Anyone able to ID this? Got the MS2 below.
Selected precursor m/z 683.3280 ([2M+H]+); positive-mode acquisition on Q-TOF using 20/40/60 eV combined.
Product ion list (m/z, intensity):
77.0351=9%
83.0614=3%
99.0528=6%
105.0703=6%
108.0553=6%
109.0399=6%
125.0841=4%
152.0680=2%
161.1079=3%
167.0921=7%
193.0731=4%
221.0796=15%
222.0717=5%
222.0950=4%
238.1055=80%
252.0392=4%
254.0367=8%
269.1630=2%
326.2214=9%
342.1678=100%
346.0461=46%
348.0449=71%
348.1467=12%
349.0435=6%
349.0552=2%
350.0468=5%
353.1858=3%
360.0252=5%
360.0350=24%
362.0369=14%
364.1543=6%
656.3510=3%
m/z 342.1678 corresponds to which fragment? C16H20N7O2+. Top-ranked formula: C16H19N7O2. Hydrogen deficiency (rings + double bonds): 11. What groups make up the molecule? urea; benzene ring. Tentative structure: Cc1nc(Cn2nnc(NC(=O)NC(C)c3ccccc3)c2C)no1.
